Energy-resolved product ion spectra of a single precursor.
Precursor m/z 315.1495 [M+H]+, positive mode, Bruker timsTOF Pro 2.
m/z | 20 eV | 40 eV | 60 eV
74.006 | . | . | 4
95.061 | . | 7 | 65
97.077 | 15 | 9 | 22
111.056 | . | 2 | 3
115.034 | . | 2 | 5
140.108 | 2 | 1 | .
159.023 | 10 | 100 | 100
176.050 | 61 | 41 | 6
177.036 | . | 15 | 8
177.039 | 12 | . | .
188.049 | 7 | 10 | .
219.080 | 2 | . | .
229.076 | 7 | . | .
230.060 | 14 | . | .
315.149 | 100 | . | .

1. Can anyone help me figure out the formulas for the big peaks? 230.060 C8H12N3O3S+, 188.049 C6H10N3O2S+, 97.077 C5H9N2+, 95.061 C5H7N2+
2. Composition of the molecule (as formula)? C13H22N4O3S
3. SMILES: Cc1nc(S(=O)(=O)NCCC(=O)NCC2CCC2)cn1C
